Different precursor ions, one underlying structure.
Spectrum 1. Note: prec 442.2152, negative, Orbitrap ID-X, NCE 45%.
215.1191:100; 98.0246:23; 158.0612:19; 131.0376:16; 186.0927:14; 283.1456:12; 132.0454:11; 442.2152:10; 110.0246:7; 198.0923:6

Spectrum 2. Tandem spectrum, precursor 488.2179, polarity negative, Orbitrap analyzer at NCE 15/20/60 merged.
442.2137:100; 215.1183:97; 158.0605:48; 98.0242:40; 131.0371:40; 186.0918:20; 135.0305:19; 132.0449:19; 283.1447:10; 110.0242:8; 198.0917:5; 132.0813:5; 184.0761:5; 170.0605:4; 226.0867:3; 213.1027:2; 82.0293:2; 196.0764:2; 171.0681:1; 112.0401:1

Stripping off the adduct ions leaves 443.2225 from 442.2152 as [M-H]-, 443.2197 from 488.2179 as [M+HCOO]-.
Formula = C27H29N3O3
Fragments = from the [M+HCOO]- precursor, 442.2137 C27H28N3O3-; 215.1183 C13H15N2O-; 158.0605 C10H8NO-; 131.0371 C8H5NO-; 98.0242 C4H4NO2-
Smiles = c12ccccc1C(C1CCN(C(=O)C3CC(=O)N(c4ccc5c(c4)CCC5)C3)CC1)C(=O)N2
